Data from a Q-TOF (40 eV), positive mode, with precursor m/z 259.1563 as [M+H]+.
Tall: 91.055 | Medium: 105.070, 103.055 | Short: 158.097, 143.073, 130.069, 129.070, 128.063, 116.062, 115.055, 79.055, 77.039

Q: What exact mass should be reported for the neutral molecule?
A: 258.1481
Q: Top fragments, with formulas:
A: 105.070 C8H9+; 103.055 C8H7+; 91.055 C7H7+
Q: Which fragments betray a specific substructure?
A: 91.055 = benzyl/tropylium, 77.039 = phenyl
Q: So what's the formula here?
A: C14H18N4O
Q: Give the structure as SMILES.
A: c1cccc(CCn2cc(CN(C)C(C)=O)nn2)c1
